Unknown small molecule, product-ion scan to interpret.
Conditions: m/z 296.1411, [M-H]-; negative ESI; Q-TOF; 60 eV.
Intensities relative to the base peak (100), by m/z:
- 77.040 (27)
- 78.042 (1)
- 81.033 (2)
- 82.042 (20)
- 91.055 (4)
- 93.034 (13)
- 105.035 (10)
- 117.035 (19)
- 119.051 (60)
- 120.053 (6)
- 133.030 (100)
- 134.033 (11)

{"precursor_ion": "C17H18N3O2-", "fragments": "133.030 C8H5O2-; 119.051 C8H7O-; 117.035 C8H5O-; 105.035 C7H5O-; 93.034 C6H5O-; 91.055 C7H7-; 82.042 C3H4N3-; 77.040 C6H5-", "formula": "C17H19N3O2", "smiles": "CC(C1CC1)n1nccc1NC(=O)C1COc2ccccc21"}
